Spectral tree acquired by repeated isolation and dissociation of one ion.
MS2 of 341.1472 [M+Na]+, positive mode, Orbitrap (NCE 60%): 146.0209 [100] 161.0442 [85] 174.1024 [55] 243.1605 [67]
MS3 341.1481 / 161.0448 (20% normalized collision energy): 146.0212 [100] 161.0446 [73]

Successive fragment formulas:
C17H22N2NaO4+, minus C10H14NO2 gives C7H8NNaO2+
1. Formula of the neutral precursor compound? C17H22N2O4
2. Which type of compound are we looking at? Phenol ethers / Aminophenyl ethers
3. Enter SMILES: COc1cc(N)ccc1OCCCOc1ccc(N)cc1OC
